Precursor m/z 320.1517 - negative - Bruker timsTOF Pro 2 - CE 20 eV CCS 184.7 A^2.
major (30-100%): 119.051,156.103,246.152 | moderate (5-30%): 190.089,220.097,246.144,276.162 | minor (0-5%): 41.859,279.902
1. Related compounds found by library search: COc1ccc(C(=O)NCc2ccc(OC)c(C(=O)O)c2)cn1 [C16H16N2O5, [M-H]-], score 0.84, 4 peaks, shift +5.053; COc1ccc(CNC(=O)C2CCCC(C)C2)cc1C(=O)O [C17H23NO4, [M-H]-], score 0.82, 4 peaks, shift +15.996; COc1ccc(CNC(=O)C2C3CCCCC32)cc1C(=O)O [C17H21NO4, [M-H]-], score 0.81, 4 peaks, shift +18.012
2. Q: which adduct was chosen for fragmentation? [M-H]-
3. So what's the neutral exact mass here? 321.1576
4. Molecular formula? C17H23NO5
5. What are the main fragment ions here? 276.162 C16H22NO3-; 246.152 C15H20NO2-; 220.097 C12H14NO3-; 190.089 C11H12NO2-; 156.103 C8H14NO2-; 119.051 C8H7O-
6. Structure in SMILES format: COc1ccc(CNC(=O)CCC2CCCCO2)cc1C(=O)O
